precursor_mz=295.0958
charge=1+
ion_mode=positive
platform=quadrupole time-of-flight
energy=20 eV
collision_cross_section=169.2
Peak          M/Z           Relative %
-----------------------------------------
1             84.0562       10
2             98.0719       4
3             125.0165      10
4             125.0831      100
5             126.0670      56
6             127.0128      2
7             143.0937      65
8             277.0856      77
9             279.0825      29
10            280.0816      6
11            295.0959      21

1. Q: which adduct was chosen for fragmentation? [M+H]+
2. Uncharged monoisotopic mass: 294.0884
3. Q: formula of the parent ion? C13H16ClN4O2+
4. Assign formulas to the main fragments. 277.0856 C13H14ClN4O+; 143.0937 C5H11N4O+; 126.0670 C5H8N3O+; 125.0831 C5H9N4+; 125.0165 C7H6Cl+; 98.0719 C4H8N3+; 84.0562 C3H6N3+
5. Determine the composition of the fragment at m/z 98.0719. C4H8N3+
6. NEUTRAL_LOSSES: H2O (water) to 277.0856
7. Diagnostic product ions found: 125.0165 = chlorobenzyl
8. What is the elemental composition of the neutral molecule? C13H15ClN4O2
9. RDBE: 8
10. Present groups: amide; alcohol; benzene ring; aryl chloride
11. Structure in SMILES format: Cc1nc(C(CO)NC(=O)Cc2ccc(Cl)cc2)n[nH]1
